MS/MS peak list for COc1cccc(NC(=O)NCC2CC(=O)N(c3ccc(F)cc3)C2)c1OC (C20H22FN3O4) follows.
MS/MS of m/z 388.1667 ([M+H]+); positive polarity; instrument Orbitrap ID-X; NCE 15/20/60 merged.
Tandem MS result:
strong (>30%): 154.0860 139.0623
medium (5-30%): 209.1084 235.0877 388.1661 98.0596
weak (<5%): 192.0815 121.0518 94.0646 124.0388 122.0595 55.0539 124.0552 96.0439
